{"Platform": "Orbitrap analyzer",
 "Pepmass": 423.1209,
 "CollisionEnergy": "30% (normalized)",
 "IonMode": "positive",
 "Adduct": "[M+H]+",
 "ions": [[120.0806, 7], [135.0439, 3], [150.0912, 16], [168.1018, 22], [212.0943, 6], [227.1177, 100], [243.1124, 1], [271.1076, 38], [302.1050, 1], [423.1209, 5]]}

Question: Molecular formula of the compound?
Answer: C22H19ClN4O3
Question: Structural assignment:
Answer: COc1c(C)cnc(Cn2cccc(-c3nc(-c4ccccc4Cl)no3)c2=O)c1C
